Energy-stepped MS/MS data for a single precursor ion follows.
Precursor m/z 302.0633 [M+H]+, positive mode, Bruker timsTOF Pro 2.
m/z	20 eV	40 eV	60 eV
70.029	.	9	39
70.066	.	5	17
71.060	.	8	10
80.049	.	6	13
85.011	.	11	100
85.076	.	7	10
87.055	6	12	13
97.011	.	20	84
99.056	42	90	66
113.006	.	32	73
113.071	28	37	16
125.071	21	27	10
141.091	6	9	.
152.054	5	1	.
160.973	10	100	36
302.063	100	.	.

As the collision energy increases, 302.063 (C11H16N3O3S2+) gives way to 85.011 (C4H5S+) as the dominant ion.
1. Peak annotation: 160.973 C5H5O2S2+; 125.071 C6H9N2O+; 113.071 C5H9N2O+; 99.056 C4H7N2O+; 97.011 C5H5S+; 87.055 C3H7N2O+; 85.076 C4H9N2+; 85.011 C4H5S+
2. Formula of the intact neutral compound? C11H15N3O3S2
3. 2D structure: Cc1ccsc1S(=O)(=O)N1CC(N2CCNC2=O)C1
